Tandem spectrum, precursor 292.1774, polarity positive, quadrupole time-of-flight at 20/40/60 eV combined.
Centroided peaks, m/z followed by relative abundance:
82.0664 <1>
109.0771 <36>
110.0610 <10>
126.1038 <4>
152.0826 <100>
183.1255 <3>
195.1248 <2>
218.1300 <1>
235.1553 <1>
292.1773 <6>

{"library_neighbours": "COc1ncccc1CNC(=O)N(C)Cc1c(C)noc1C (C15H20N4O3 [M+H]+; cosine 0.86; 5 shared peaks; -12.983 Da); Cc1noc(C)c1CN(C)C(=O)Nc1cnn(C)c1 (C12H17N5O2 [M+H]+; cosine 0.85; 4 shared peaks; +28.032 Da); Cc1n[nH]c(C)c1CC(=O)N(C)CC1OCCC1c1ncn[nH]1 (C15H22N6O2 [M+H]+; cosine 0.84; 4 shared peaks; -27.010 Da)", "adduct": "[M+H]+", "formula": "C14H21N5O2", "fragments": "152.0826 C7H10N3O+; 110.0610 C6H8NO+; 109.0771 C6H9N2+", "groups": "urea, pyrazole", "smiles": "Cc1noc(C)c1CN(C)C(=O)NCCc1cnn(C)c1"}
